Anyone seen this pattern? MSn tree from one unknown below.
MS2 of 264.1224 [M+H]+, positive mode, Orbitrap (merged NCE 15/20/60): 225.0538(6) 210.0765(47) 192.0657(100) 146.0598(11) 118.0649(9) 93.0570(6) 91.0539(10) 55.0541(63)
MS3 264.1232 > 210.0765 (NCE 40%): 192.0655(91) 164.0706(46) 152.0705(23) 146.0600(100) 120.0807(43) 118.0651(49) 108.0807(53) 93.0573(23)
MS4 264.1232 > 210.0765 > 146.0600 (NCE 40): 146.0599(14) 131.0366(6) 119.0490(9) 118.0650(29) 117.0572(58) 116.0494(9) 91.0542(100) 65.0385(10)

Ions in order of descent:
C14H18NO4+ -(C4H6)-> C10H12NO4+ -(CH4O3)-> C9H8NO+
formula: C14H17NO4
smiles: Cc1ccc(C(=O)O)cc1NC(=O)COCC1CC1
